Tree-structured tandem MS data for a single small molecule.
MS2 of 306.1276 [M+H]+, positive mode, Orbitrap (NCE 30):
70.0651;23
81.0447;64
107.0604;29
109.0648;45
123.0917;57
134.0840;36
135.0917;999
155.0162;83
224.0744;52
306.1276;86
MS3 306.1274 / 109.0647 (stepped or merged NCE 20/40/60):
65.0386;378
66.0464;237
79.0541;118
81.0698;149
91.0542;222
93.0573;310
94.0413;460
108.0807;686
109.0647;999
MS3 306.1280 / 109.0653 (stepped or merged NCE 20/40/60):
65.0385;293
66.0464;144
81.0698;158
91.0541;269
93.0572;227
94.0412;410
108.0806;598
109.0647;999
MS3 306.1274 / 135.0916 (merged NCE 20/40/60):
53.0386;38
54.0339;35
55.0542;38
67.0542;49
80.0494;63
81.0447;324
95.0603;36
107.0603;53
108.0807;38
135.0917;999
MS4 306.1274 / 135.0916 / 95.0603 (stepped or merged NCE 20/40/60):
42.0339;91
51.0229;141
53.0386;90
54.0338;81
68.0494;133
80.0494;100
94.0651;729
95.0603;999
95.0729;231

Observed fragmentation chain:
C15H20N3O2S+, minus C7H9NO2S gives C8H11N2+, minus C3H4 gives C5H7N2+
1. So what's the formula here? C15H19N3O2S
2. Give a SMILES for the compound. Cc1cccc(S(=O)(=O)N2CCCCC2c2ccn[nH]2)c1
